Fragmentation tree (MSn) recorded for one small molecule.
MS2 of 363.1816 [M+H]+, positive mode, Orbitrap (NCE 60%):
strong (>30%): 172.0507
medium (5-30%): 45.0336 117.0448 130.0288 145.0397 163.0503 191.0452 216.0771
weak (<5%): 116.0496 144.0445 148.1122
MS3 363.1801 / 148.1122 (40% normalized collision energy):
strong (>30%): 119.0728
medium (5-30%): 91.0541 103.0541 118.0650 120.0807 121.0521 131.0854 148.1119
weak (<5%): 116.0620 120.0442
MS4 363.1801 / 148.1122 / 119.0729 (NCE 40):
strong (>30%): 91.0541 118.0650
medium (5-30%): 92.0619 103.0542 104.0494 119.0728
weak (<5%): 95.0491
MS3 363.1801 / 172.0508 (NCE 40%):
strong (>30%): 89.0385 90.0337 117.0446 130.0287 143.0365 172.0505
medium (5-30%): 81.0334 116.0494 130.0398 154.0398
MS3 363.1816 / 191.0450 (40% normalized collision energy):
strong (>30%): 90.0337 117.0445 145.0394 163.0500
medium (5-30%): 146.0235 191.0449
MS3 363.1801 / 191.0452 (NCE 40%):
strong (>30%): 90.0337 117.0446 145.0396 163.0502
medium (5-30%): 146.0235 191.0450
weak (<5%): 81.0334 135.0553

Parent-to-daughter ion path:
C21H23N4O2+, minus C11H9N3O2 gives C10H14N+, minus C2H5 gives C8H9N+
C21H23N4O2+, minus C12H17NO gives C9H6N3O+
FORMULA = C21H22N4O2
SMILES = CCc1ccc(C2CNCCN2C(=O)c2n[nH]c(=O)c3ccccc23)cc1
